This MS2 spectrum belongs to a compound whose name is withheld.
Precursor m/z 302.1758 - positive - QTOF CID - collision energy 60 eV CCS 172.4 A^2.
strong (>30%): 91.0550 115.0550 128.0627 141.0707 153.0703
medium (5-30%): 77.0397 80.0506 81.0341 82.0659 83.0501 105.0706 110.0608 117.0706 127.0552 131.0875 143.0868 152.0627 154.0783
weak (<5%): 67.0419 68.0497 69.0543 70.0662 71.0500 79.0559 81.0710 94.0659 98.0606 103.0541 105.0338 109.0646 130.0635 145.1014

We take [M+H]+, so the intact neutral weighs 302.1758 - 1.0073 = 301.1685 Da.
The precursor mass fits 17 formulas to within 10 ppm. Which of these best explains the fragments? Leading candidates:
C18H23NO3 +2.4 ppm, 100%
C16H20FN5 -5.8 ppm, 91%
C12H24N5O2P +5.9 ppm, 68%
C11H20FN7O2 +7.5 ppm, 76%
C13H21F2N5O -9.6 ppm, 68%
Discriminating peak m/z 110.0608: C18H23NO3 explains as C6H8NO+; C16H20FN5 has no candidate.
Fragment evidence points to C18H23NO3; deviation +2.4 ppm, 8 rings plus double bonds.
Fragment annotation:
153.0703 C12H9+, loss of C6H15NO3
141.0707 C11H9+, loss of C7H15NO3
128.0627 C10H8+, loss of C8H16NO3
127.0552 C10H7+, loss of C8H17NO3
117.0706 C9H9+, loss of C9H15NO3
115.0550 C9H7+, loss of C9H17NO3
91.0550 C7H7+, loss of C11H17NO3; benzyl/tropylium
Bond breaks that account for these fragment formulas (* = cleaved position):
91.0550 *C(*)c1ccccc1
Conclusion: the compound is O=C(C1CC(O)C1)N1CC2(CCOCC2)C1c1ccccc1, formula C18H23NO3.
